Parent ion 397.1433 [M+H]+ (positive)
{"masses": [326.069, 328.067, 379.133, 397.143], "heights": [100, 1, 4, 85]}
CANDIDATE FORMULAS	C21H21ClN4O2 (+1.8 ppm), C10H25FN4O9S (+8.6 ppm), C23H24O4S (-8.9 ppm); 160 CHNOPSFCl formulas within 10 ppm
FORMULA	C21H21ClN4O2
NEUTRAL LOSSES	H2O (water) to 379.133, C4H9N (pyrrolidine) to 326.069
NAME	2-({[4-chloro-2-(pyrrolidine-1-carbonyl)phenyl]amino}methyl)-9-methyl-4H-pyrido[1,2-a]pyrimidin-4-one
SMILES	Cc1cccn2c(=O)cc(CNc3ccc(Cl)cc3C(=O)N3CCCC3)nc12
INSTRUMENT	Bruker timsTOF Pro 2
COLLISION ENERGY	20 eV
CCS	190.9
